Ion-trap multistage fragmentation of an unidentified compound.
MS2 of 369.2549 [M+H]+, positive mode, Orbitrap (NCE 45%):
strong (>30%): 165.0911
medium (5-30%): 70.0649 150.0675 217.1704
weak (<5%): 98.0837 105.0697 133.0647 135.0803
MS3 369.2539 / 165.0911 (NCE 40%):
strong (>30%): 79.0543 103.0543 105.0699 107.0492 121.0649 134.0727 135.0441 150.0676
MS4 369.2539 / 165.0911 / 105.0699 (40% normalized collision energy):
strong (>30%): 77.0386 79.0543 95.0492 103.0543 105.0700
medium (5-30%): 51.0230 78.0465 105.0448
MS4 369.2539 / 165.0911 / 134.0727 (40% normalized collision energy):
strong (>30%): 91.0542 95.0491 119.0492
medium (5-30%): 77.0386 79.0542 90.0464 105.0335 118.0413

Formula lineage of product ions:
C23H33N2O2+, minus C13H20N2 gives C10H13O2+, minus C2H4O2 gives C8H9+
C23H33N2O2+, minus C13H20N2 gives C10H13O2+, minus CH3O gives C9H10O+
Suggest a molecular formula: C23H32N2O2. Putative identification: Cutamesine. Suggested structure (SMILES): COc1ccc(CCN2CCN(CCCc3ccccc3)CC2)cc1OC.
